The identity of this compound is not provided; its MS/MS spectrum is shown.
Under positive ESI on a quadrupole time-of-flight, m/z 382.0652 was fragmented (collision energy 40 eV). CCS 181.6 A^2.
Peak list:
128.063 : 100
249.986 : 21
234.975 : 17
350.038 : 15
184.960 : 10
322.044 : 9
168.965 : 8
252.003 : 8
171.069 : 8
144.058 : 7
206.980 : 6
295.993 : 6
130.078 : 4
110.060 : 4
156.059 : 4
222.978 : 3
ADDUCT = [M+H]+
FORMULA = C17H20BrNO4
RDBE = 8
SMILES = COC(C(=O)N1CC(C(=O)O)C(c2ccc(Br)cc2)C1)C1CC1
